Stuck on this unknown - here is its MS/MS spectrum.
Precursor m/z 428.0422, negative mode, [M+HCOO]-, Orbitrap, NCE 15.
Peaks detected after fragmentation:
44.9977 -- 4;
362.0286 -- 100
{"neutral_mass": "383.0439", "precursor_ion": "C18H13F3NO6S-", "formula": "C17H12F3NO4S", "groups": "sulfone, alcohol, nitrile, benzene ring, aryl fluoride", "smiles": "C(#N)c1cc(F)cc(Oc2ccc(S(C)(=O)=O)c3c2CC(F)(F)C3O)c1"}
